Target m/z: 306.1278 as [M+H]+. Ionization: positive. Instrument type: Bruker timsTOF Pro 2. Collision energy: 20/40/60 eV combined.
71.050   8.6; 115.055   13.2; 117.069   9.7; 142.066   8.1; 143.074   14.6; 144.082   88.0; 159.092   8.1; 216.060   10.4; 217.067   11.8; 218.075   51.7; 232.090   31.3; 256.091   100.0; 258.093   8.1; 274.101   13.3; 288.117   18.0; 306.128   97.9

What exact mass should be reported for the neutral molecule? 305.1198. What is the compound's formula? C15H19N3O2S. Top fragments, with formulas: 288.117 C15H18N3OS+, 274.101 C14H16N3OS+, 256.091 C14H14N3S+, 232.090 C12H14N3S+, 218.075 C11H12N3S+. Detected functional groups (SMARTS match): alcohol, methoxy, thioether, benzene ring. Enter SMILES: COCC(O)CSc1n[nH]c(-c2ccc3c(c2)CCC3)n1. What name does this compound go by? (2S)-1-{[5-(2,3-dihydro-1H-inden-5-yl)-1H-1,2,4-triazol-3-yl]sulfanyl}-3-methoxypropan-2-ol.
